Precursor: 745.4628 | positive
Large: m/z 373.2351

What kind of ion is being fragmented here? [2M+H]+. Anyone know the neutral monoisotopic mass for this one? 372.2274. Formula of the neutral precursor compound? C19H28N6O2. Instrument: Bruker timsTOF Pro 2. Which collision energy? 20 eV. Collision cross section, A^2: 263.6.
